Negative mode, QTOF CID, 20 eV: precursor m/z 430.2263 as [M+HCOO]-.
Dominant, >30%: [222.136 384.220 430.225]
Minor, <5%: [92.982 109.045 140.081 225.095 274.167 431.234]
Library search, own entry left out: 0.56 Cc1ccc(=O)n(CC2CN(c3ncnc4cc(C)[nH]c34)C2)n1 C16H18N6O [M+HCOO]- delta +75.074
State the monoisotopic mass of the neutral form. 385.2278
Predicted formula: C21H28FN5O
What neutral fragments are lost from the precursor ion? CH2O2 (formic acid from the adduct) to 384.220
What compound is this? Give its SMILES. c1(CC2(NC(=O)NC3CCCN(c4cnn(C)c4)C3)CCC2)cccc(F)c1
